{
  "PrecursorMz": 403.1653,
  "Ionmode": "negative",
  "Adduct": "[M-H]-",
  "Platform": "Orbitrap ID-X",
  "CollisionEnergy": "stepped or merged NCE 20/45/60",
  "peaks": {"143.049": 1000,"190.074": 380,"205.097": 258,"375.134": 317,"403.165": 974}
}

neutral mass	404.1736
formula	C24H24N2O4
fragments	375.134 C22H19N2O4-; 205.097 C11H13N2O2-; 190.074 C10H10N2O2-; 143.049 C10H7O-
neutral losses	C2H4 (ethylene) to 375.134
smiles	CCOc1ccc2ccccc2c1C(=O)Nc1ccc(N2CCCC2=O)c(OC)c1
